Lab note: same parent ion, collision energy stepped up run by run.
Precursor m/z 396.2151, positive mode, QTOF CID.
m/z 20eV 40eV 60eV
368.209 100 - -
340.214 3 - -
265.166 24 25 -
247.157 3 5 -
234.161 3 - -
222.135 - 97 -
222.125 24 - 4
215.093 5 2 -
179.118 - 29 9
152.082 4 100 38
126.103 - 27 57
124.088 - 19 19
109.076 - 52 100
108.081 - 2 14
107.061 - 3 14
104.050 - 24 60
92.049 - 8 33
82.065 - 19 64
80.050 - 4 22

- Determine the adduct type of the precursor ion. [M+H]+
- Fragment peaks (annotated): 222.125 C11H16N3O2+, 179.118 C10H15N2O+, 152.082 C7H10N3O+, 126.103 C6H12N3+, 124.088 C6H10N3+, 109.076 C6H9N2+, 108.081 C7H10N+, 107.061 C6H7N2+
- Which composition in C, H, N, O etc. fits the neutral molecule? C20H25N7O2
- 2D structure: CC(C)c1nc(C2CCN(C(=O)C(C)n3nnc(-c4ccccc4)n3)CC2)no1
